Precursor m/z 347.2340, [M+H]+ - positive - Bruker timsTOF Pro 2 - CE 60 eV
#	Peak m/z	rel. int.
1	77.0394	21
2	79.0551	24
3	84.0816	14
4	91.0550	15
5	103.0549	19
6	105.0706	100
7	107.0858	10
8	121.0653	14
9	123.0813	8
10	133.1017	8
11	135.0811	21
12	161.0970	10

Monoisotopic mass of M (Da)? 346.2256. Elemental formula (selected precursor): C20H31N2O3+. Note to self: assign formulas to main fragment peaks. 135.0811 C9H11O+; 121.0653 C8H9O+; 105.0706 C8H9+; 103.0549 C8H7+; 91.0550 C7H7+; 84.0816 C5H10N+; 79.0551 C6H7+; 77.0394 C6H5+. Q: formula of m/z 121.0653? C8H9O+. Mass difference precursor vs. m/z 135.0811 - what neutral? C11H20N2O2. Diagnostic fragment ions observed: 84.0816 = tetrahydropyridinium (piperidine type); 77.0394 = phenyl. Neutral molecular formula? C20H30N2O3. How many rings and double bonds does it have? 7. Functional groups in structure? urea, benzene ring, piperidine. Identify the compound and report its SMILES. Cc1ccc(C)c(OC2CCN(C(=O)NCC3CCCOC3)CC2)c1.
